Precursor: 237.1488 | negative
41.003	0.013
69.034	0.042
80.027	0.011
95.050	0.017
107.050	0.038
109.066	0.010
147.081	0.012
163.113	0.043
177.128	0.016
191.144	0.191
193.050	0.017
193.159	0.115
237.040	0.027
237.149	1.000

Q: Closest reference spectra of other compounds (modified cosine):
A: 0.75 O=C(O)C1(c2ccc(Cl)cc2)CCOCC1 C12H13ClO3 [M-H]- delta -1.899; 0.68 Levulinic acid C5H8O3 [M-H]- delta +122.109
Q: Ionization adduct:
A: [M-H]-
Q: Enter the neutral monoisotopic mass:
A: 238.1569
Q: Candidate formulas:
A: C9H23ClN4O (+0.2 ppm), C8H23N4O2P (+0.9 ppm), C12H24F2S (-2.5 ppm), C7H19FN6O2 (+3.0 ppm), C14H22O3 (-3.4 ppm)
Q: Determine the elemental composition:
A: C14H22O3
Q: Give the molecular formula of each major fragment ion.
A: 193.159 C13H21O-; 191.144 C13H19O-; 163.113 C11H15O-; 107.050 C7H7O-; 69.034 C4H5O-
Q: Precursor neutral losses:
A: CO2 (carbon dioxide) to 193.159; CH2O2 (formic acid (or H2O + CO)) to 191.144
Q: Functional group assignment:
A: carboxylic acid; alcohol
Q: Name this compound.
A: 3-hydroxy-5,5,8a-trimethyl-3,4,4a,6,7,8-hexahydronaphthalene-2-carboxylic acid
Q: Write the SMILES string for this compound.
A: CC1(C)CCCC2(C)C=C(C(=O)O)C(O)CC12
Q: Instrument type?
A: Orbitrap ID-X
Q: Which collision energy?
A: stepped or merged NCE 20/45/60
